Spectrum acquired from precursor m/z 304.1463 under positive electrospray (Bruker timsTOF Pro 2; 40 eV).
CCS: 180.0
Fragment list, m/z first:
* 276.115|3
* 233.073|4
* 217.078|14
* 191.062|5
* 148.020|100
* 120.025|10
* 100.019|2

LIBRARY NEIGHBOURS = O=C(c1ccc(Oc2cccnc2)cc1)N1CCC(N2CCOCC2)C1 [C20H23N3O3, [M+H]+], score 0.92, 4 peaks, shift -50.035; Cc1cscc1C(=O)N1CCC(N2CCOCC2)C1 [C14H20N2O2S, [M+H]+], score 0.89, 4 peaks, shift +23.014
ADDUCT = [M+H]+
NEUTRAL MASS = 303.1383
CANDIDATE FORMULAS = C16H18FN3O2 (+2.4 ppm), C15H23ClFNO2 (-3.7 ppm), C10H20F3N3O4 (-5.2 ppm), C11H24F2NO4P (-6.9 ppm), C10H23ClFN3O4 (+9.6 ppm); 27 CHNOPSFCl formulas within 10 ppm
FORMULA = C16H18FN3O2
FRAGMENTS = 217.078 C12H10FN2O+, 148.020 C8H3FNO+, 120.025 C7H3FN+
RDBE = 9
SMILES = C(=O)(c1ccc(F)c(C#N)c1)N1CCN(C2CCOC2)CC1
